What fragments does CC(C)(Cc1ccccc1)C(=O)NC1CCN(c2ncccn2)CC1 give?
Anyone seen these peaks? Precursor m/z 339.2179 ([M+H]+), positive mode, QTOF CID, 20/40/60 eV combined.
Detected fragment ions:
91.055	999	C7H7+
105.071	78
108.056	110	C5H6N3+
133.102	443	C10H13+
134.072	70	C7H8N3+
162.103	186	C9H12N3+
339.219	994	C20H27N4O+
CCS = 175.8
